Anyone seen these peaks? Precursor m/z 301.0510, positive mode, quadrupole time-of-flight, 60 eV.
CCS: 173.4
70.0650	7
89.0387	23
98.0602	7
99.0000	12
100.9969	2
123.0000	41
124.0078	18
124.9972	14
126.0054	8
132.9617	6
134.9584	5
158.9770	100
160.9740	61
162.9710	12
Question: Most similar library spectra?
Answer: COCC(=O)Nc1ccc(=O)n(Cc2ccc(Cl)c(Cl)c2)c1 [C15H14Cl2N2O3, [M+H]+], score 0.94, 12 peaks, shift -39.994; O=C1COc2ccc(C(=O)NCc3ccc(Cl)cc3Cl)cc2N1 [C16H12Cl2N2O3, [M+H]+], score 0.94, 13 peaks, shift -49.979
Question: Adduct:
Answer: [M+H]+
Question: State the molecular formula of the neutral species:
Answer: C13H14Cl2N2O2
Question: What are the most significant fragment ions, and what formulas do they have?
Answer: 158.9770 C7H5Cl2+; 124.0078 C7H5Cl+; 123.0000 C7H4Cl+; 89.0387 C7H5+; 70.0650 C4H8N+
Question: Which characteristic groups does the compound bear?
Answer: amide; lactam; benzene ring; aryl chloride
Question: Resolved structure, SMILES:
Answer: c1cc(Cl)cc(Cl)c1CNC(=O)C1CCCC(=O)N1
